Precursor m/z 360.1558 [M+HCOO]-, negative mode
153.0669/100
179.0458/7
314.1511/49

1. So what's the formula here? C17H21N3O3
2. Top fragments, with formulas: 314.1511 C17H20N3O3-; 179.0458 C8H7N2O3-; 153.0669 C7H9N2O2-
3. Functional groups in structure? amide; urea; benzene ring; furan
4. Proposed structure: CCc1ccc(CNC(=O)NCC(=O)NCc2ccco2)cc1
5. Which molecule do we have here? 2-({[(4-ethylphenyl)methyl]carbamoyl}amino)-N-[(furan-2-yl)methyl]acetamide
6. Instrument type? Bruker timsTOF Pro 2
7. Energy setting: 20 eV
8. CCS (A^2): 188.9
